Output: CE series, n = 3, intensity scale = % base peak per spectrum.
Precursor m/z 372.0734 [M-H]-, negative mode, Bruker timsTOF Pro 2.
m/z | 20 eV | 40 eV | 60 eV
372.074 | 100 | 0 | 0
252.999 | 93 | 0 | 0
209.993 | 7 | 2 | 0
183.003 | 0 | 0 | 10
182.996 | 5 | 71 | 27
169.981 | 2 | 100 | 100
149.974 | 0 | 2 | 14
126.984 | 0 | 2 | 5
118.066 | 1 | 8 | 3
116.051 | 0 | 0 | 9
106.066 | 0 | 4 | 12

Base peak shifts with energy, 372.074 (C16H14ClF3N3O2-) first, then 169.981 (C7H2ClFNO-) at the top of the ramp.
1. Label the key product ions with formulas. 252.999 C8H5ClF3N2O2-, 182.996 C7H4ClN2O2-, 169.981 C7H2ClFNO-, 149.974 C7HClNO-, 106.066 C7H8N-
2. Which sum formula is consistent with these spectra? C16H15ClF3N3O2
3. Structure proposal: O=C(c1cnc(OCC(F)(F)F)c(Cl)c1)N1CCCC1c1ccc[nH]1
